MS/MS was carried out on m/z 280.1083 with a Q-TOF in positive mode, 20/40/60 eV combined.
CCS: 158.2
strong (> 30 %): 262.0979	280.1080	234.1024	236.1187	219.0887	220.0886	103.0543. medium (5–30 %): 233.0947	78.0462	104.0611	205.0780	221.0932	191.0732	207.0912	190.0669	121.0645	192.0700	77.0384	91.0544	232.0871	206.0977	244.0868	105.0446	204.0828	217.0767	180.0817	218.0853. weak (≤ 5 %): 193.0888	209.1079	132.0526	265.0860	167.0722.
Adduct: [M+H-CH3OH]+
Formula: C17H17N3O3
Smiles: COCc1cccc(CNc2ccc3[nH]nc(C(=O)O)c3c2)c1
Name: 5-({[3-(methoxymethyl)phenyl]methyl}amino)-1H-indazole-3-carboxylic acid
